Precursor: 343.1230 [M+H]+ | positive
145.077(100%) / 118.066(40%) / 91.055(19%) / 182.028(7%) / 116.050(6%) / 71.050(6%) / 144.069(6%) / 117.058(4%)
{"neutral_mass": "342.1150", "formula": "C17H18N4O2S", "fragments": "182.028 C8H8NO2S+; 145.077 C9H9N2+; 144.069 C9H8N2+; 116.050 C8H6N+; 71.050 C4H7O+", "groups": "amide, benzene ring, imidazole, thiazole", "name": "N-[(5-methyl-1H-1,3-benzodiazol-2-yl)methyl]-2-(oxolan-2-yl)-1,3-thiazole-4-carboxamide", "smiles": "Cc1ccc2[nH]c(CNC(=O)c3csc(C4CCCO4)n3)nc2c1", "instrument": "Bruker timsTOF Pro 2", "collision_energy": "60 eV", "ccs": "188.9"}
